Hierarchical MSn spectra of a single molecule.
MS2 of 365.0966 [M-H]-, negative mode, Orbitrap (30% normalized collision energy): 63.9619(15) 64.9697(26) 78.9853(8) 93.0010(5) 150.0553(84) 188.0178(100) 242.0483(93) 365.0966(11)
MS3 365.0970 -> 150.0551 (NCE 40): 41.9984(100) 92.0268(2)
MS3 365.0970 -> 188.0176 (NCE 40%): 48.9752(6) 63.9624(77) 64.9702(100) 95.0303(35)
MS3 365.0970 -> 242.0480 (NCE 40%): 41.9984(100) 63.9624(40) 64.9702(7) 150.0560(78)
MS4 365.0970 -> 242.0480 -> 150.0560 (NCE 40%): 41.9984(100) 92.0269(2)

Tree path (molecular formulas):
C17H18FN2O4S- -(C9H10FNO2S)-> C8H8NO2-
C17H18FN2O4S- -(C7H6FN)-> C10H12NO4S- -(C2H4O2S)-> C8H8NO2-
Chemical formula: C17H19FN2O4S. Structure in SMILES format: COc1cccc(C(=O)NCCS(=O)(=O)NCc2ccc(F)cc2)c1.
